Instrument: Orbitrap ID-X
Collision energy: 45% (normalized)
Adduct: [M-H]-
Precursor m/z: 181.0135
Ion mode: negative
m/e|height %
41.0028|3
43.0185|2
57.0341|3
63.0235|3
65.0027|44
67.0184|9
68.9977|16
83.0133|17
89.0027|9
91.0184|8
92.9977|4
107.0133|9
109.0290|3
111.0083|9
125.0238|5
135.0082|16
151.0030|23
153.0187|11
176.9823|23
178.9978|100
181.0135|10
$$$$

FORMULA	C8H6O5
SMILES	O=Cc1c(O)cc(O)c(C=O)c1O
NAME	2,4,6-Trihydroxyisophthalaldehyde
REPORTED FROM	Eucalyptus globulus, Bruguiera sexangula and 1 more
